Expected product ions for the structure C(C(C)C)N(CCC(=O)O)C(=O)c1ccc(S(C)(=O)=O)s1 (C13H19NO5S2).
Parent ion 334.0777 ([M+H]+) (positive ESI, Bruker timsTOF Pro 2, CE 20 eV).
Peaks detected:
>30%: m/z 86.0967 / 188.9684 / 274.0578 / 316.0682
5-30%: m/z 190.9639 / 260.0058 / 276.0537 / 334.0794
<5%: m/z 262.0574
CCS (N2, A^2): 176.7
